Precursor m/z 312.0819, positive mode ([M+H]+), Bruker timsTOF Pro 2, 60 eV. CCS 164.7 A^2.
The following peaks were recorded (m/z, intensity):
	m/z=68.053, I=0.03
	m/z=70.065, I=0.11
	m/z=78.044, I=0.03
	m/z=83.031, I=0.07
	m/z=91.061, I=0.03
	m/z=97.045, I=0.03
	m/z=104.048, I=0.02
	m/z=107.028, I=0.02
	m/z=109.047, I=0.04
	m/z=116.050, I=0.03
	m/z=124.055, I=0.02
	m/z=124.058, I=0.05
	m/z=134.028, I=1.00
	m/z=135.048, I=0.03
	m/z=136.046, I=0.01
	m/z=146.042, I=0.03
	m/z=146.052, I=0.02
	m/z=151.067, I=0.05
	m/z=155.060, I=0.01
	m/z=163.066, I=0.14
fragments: 163.066 C9H8FN2+, 151.067 C8H8FN2+, 134.028 C4H8NO2S+, 70.065 C4H8N+
formula: C13H14FN3O3S
rdbe: 8
smiles: Cc1ccc(-c2noc(CN3CCCS3(=O)=O)n2)c(F)c1
name: 2-{[3-(2-fluoro-4-methylphenyl)-1,2,4-oxadiazol-5-yl]methyl}-1lambda6,2-thiazolidine-1,1-dione
